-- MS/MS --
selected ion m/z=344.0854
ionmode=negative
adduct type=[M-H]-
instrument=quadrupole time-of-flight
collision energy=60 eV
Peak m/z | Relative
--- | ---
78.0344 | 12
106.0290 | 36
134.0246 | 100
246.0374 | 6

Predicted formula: C17H13F2N3O3
Q: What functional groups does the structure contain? amide; benzene ring; aryl fluoride
Identify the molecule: 3,4-difluoro-N-{4-[(3-methyl-1,2,4-oxadiazol-5-yl)methoxy]phenyl}benzamide
Translate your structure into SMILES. n1oc(COc2ccc(NC(=O)c3ccc(F)c(F)c3)cc2)nc1C
